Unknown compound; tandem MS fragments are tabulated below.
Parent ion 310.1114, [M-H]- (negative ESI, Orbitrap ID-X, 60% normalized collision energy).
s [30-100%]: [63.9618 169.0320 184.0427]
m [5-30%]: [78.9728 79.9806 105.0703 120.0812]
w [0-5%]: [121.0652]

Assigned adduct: [M-H]-. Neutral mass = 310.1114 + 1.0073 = 311.1187 Da.
Considering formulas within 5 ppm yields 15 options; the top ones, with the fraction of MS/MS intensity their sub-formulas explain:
C10H22ClN5O2S +1.3 ppm, 100%
C15H21NO4S -1.5 ppm, 100%
C9H22N5O3PS +1.9 ppm, 100%
C8H18FN7O3S +3.5 ppm, 100%
C8H21N7O2S2 -3.7 ppm, 100%
No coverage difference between C15H21NO4S and C8H21N7O2S2 was observed; formula = C15H21NO4S (-1.5 ppm, RDBE 6).
Fragment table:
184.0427 C8H10NO2S-, loss of C7H10O2
169.0320 C8H9O2S-, loss of C7H11NO2
105.0703 C8H9-, loss of C7H11NO4S
79.9806 H2NO2S-, loss of C15H18O2
78.9728 HNO2S-, loss of C15H19O2
63.9618 O2S-, loss of C15H20NO2
Explained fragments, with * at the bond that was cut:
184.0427 *NS(=O)(=O)c1cc(C)ccc1C
169.0320 *S(=O)(=O)c1cc(C)ccc1C
105.0703 *c1cc(C)ccc1C
79.9806 *NS(*)(=O)=O
Hence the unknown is Cc1ccc(C)cc1S(=O)(=O)NC1(C(=O)O)CCCCC1, corresponding to C15H21NO4S.
